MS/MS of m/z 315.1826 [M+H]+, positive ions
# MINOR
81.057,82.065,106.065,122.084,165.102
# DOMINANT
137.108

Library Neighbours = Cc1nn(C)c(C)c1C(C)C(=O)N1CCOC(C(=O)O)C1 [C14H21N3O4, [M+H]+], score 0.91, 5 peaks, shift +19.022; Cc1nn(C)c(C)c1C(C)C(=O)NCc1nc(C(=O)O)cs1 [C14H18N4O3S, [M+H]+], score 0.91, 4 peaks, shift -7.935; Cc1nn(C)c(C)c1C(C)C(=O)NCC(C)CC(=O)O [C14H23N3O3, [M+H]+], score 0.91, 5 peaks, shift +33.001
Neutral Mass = 314.1743
Formula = C17H22N4O2
Smiles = Cc1nn(C)c(C)c1C(C)C(=O)NC(C(N)=O)c1ccccc1
Instrument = Bruker timsTOF Pro 2
Collision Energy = 40 eV
Ccs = 179.3
